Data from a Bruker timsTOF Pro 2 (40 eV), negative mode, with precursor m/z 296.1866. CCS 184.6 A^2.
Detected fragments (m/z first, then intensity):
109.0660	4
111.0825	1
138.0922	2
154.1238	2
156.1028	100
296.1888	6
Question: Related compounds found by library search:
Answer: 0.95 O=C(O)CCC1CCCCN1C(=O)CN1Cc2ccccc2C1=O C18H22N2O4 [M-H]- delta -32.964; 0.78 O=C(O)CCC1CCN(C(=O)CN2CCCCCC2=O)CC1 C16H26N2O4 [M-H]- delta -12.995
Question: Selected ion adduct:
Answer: [M-H]-
Question: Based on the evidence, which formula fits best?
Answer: C16H27NO4
Question: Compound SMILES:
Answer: O=C(O)CCC1CCCN(C(=O)CCC2CCCCO2)C1
